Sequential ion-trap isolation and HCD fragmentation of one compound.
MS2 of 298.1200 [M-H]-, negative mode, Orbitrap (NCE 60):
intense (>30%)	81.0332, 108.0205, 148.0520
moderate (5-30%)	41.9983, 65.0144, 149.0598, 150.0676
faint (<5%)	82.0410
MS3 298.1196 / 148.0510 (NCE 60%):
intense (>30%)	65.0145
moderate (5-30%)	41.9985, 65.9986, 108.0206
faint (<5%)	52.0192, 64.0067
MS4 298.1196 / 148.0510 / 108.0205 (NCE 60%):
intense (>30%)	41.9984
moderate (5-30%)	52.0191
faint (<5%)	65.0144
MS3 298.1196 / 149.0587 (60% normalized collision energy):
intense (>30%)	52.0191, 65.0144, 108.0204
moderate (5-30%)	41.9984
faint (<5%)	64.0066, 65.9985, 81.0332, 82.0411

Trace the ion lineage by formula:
C16H16N3O3-, minus C9H10O2 gives C7H6N3O-, minus C3H4 gives C4H2N3O-
C16H16N3O3-, minus C9H9O2 gives C7H7N3O-
FORMULA	C16H17N3O3
SMILES	CC(c1ccccc1)n1ccc(NC(=O)C2(C(=O)O)CC2)n1
